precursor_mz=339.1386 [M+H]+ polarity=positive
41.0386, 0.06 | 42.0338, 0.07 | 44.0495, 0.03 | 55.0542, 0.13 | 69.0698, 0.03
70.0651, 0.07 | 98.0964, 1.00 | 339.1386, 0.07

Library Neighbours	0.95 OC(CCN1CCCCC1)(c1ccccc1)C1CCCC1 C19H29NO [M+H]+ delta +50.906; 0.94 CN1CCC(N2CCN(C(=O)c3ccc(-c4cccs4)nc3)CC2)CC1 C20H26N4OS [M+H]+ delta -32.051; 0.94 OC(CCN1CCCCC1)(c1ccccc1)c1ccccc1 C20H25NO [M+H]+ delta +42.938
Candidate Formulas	C17H18N6S (-0.1 ppm), C16H19F5O2 (+2.4 ppm), C14H16F2N6O2 (+3.1 ppm), C15H25Cl2FN2O (-4.4 ppm); 32 CHNOPSFCl formulas within 5 ppm
Formula	C17H18N6S
Smiles	c1ccc2[nH]c(-c3nn4c(CN5CCCCC5)nnc4s3)cc2c1
Instrument	Orbitrap ID-X, MSn scans merged into one pseudo-MS2
Collision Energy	merged NCE 20/30/40/60
